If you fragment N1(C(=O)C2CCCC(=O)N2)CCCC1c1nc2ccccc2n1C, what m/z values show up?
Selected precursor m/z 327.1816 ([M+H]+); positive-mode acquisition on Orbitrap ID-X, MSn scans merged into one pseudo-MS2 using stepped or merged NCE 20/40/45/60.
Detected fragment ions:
mz 55.0179 intensity 3
mz 65.0385 intensity 12
mz 70.0651 intensity 9
mz 92.0495 intensity 10
mz 98.0600 intensity 4
mz 129.0447 intensity 4
mz 131.0603 intensity 4
mz 133.0760 intensity 31
mz 147.0552 intensity 4
mz 155.0603 intensity 19
mz 168.0682 intensity 8
mz 169.0760 intensity 28
mz 170.0839 intensity 35
mz 183.0918 intensity 4
mz 185.1075 intensity 100
mz 327.1813 intensity 19
